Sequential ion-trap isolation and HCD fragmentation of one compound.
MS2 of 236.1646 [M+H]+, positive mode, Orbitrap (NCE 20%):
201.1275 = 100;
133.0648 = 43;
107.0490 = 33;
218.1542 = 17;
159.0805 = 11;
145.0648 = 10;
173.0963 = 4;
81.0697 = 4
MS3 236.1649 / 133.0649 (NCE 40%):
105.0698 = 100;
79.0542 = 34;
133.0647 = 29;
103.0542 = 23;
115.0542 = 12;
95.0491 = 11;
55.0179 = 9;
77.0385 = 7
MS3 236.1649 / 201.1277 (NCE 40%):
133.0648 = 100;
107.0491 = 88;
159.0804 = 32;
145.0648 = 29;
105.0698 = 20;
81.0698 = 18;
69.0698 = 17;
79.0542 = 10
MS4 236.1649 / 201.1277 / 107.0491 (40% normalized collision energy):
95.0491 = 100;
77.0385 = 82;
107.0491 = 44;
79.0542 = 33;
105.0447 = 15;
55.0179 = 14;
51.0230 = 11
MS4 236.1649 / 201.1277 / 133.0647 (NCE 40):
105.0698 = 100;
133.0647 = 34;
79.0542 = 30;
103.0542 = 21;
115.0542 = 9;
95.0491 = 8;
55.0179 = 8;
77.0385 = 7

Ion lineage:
C14H22NO2+, minus C5H13NO gives C9H9O+
C14H22NO2+, minus H5NO gives C14H17O+, minus C7H10 gives C7H7O+
C14H22NO2+, minus H5NO gives C14H17O+, minus C5H8 gives C9H9O+
1. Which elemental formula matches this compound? C14H21NO2
2. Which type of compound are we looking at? Alcohols and polyols
3. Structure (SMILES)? c1cc(O)ccc1C(CN)C1(O)CCCCC1
